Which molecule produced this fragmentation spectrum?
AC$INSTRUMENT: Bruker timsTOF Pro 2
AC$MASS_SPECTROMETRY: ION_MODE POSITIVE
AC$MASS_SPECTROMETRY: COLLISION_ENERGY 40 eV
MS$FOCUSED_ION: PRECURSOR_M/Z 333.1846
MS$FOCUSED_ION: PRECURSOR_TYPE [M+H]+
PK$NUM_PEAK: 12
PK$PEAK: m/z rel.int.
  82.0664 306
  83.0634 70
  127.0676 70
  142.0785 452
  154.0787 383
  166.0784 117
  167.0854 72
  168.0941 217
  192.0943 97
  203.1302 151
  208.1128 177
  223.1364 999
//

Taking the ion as [M+H]+, the neutral mass is 333.1846 - 1.0073 = 332.1773 Da.
Elemental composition C16H21FN6O (+3.7 ppm, RDBE 9), picked from 33 formulas within 10 ppm.
Fragment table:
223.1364 C11H16FN4+, loss of C5H6N2O
168.0941 C8H11FN3+, loss of C8H11N3O
154.0787 C7H9FN3+, loss of C9H13N3O
142.0785 C6H9FN3+, loss of C10H13N3O
82.0664 C5H8N+, loss of C11H14FN5O
Observed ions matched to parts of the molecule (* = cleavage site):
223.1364 *C1CN(c2ncnc(CC)c2F)CCN1C
142.0785 *N(*)c1ncnc(CC)c1F
All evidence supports C16H21FN6O with the connectivity CCc1ncnc(N2CCN(C)C(c3nc(C4CC4)no3)C2)c1F.
